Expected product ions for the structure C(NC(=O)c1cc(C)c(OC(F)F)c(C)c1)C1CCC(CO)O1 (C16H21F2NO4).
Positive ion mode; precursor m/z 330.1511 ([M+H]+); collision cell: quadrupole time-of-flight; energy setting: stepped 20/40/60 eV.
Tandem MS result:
|| Peak m/z || I(rel) || assignment ||
|| 330.152 || 0.42 || C16H22F2NO4+ ||
|| 312.142 || 0.02 || C16H20F2NO3+ ||
|| 199.057 || 1.00 || C10H9F2O2+ ||
|| 149.060 || 0.37 ||  ||
|| 123.061 || 0.09 ||  ||
|| 121.065 || 0.05 || C8H9O+ ||
|| 103.055 || 0.04 ||  ||
|| 91.055 || 0.03 ||  ||
|| 77.039 || 0.05 ||  ||
